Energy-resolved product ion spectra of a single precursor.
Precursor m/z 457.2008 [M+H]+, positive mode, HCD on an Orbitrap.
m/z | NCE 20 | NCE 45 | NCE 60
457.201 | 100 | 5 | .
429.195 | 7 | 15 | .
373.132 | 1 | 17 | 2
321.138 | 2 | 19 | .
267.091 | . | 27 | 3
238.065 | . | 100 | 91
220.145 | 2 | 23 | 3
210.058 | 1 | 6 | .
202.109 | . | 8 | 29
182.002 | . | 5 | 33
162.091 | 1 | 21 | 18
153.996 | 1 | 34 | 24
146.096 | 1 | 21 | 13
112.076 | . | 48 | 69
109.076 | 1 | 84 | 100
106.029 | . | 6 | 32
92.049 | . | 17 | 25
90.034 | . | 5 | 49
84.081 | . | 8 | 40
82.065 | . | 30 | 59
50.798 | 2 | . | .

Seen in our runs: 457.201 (C22H29N6O3S+) tops the low-energy scan, 109.076 (C6H9N2+) tops the high-energy scan.
{"fragments": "321.138 C15H21N4O2S+, 267.091 C11H15N4O2S+, 238.065 C10H12N3O2S+, 220.145 C12H18N3O+, 182.002 C6H4N3O2S+, 162.091 C10H12NO+, 153.996 C6H4NO2S+, 112.076 C6H10NO+", "formula": "C22H28N6O3S", "smiles": "CCC(C)n1nnc2cc(S(=O)(=O)N3CCC(C(=O)NCc4cccnc4)CC3)ccc21", "name": "1-{[1-(BUTAN-2-YL)-1H-1,2,3-BENZOTRIAZOL-5-YL]SULFONYL}-N-[(PYRIDIN-3-YL)METHYL]PIPERIDINE-4-CARBOXAMIDE"}
